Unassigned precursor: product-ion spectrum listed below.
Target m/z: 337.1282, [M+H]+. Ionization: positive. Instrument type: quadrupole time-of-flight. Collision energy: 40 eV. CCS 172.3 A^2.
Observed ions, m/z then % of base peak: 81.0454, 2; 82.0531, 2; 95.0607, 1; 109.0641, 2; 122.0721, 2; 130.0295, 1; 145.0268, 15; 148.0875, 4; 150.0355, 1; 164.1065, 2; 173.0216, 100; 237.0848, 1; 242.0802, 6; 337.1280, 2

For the [M+H]+ case the neutral comes to 337.1282 - 1.0073 = 336.1209 Da.
With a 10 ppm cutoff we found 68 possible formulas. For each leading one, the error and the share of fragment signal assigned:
C13H16F4N4O2 0.0 ppm, 100%
C11H13FN10O2 +0.7 ppm, 100%
C16H15F3N4O +3.4 ppm, 100%
Both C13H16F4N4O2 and C16H15F3N4O rationalize the MS/MS pattern to the same extent, and the correct formula is C16H15F3N4O (+3.4 ppm, RDBE 10).
Identify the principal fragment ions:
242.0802 C12H11F3NO+, loss of C4H5N3
173.0216 C8H4F3O+, loss of C8H12N4
145.0268 C7H4F3+, loss of C9H12N4O
Substructure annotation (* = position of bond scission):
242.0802 *CCN(CC*)C(=O)c1ccccc1C(F)(F)F
173.0216 *C(=O)c1ccccc1C(F)(F)F
145.0268 *c1ccccc1C(F)(F)F
Identification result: 2-{4-[2-(trifluoromethyl)benzoyl]piperazin-1-yl}pyrazine (C16H15F3N4O) with SMILES O=C(c1ccccc1C(F)(F)F)N1CCN(c2cnccn2)CC1.
